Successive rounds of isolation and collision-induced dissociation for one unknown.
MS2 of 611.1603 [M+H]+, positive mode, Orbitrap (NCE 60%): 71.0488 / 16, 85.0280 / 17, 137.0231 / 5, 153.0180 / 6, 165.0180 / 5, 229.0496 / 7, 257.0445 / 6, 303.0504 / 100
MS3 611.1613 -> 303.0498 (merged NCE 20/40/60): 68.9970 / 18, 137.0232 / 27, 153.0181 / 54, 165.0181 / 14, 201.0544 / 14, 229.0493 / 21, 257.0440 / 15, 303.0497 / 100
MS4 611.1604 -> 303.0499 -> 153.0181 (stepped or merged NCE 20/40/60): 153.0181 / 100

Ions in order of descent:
C27H31O16+ -(C12H20O9)-> C15H11O7+ -(C8H6O3)-> C7H5O4+
- Neutral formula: C27H30O16
- Chemical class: Flavonoid glycosides
- Assigned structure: Oc1cc(O)c2c(=O)c(OC3OC(COC4OC(C)C(O)C(O)C4O)C(O)C(O)C3O)c(-c3ccc(O)c(O)c3)oc2c1
